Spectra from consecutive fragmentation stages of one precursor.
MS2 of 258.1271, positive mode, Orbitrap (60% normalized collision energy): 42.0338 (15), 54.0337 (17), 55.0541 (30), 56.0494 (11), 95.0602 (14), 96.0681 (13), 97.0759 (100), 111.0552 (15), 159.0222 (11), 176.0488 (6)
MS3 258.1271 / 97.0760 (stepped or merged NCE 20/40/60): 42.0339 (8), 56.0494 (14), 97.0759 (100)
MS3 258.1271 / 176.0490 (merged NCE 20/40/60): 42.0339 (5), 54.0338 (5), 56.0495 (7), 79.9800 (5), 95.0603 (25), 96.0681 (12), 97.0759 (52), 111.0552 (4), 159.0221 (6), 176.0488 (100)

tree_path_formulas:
C11H20N3O2S+, minus C6H11NO2S gives C5H9N2+
C11H20N3O2S+, minus C6H10 gives C5H10N3O2S+
1. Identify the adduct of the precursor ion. [M+H]+
2. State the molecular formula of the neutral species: C11H19N3O2S
3. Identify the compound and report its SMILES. C1CCCC1CNS(=O)(=O)c1c(C)n[nH]c1C
